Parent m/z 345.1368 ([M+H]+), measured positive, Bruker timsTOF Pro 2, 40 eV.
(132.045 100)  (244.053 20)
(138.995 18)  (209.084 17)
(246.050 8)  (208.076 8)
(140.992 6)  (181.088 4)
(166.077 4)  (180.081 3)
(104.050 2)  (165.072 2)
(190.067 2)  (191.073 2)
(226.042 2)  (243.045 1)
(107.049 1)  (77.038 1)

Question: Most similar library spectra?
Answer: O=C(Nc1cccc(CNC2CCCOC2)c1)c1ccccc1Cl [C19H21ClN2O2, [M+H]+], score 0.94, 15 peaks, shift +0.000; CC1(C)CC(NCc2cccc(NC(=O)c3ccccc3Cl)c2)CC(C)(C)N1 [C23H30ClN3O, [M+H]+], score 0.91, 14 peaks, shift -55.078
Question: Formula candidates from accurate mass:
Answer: C19H21ClN2O2 (+1.1 ppm), C12H26ClN2O5P (+8.0 ppm), C10H22F2N6OS2 (+8.9 ppm); 70 CHNOPSFCl formulas within 10 ppm
Question: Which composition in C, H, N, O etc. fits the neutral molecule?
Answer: C19H21ClN2O2
Question: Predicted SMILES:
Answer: O=C(Nc1cccc(CNC2CCOCC2)c1)c1ccccc1Cl
